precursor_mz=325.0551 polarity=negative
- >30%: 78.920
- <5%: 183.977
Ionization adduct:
[M-H]-
Deduce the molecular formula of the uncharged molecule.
C14H19BrN2O2
Major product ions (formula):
78.920 Br-
Key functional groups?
amide, benzene ring, aryl bromide
Enter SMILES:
O=C(C)NC(C(=O)Nc1ccc(Br)c(C)c1)C(C)C
Which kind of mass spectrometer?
Bruker timsTOF Pro 2
Which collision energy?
60 eV
CCS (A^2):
173.0
